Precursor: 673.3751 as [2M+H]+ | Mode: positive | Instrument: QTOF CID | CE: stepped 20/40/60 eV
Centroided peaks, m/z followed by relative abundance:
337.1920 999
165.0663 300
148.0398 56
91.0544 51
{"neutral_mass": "336.1838", "precursor_ion": "C42H49N4O4+", "fragments": "337.1920 C21H25N2O2+, 165.0663 C8H9N2O2+, 148.0398 C8H6NO2+, 91.0544 C7H7+", "formula": "C21H24N2O2", "rdbe": "11", "groups": "amide; benzene ring", "smiles": "c1ccc(C2(CNC(=O)c3cccc(C(N)=O)c3)CCCCC2)cc1"}
